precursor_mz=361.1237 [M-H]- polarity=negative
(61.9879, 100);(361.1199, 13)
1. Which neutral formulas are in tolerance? C18H20ClFN4O (0.0 ppm), C11H19F5N6S (-0.6 ppm), C12H21F3N2O7 (+2.5 ppm); 52 CHNOPSFCl formulas within 5 ppm
2. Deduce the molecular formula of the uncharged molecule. C18H20ClFN4O
3. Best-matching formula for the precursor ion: C18H19ClFN4O-
4. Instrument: Orbitrap ID-X
5. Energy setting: NCE 20
